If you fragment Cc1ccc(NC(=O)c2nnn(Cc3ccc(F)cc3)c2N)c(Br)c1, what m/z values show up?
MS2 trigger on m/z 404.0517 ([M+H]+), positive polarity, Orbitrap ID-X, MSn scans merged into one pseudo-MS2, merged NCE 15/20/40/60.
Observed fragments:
Product m/z | 57.013 | 83.029 | 109.045 | 124.055 | 136.056 | 146.040 | 163.066 | 164.050 | 191.061 | 237.078 | 297.127 | 404.051
rel_int | 17.7 | 35.7 | 100.0 | 10.1 | 8.8 | 21.4 | 31.4 | 11.7 | 18.9 | 16.2 | 10.5 | 15.0
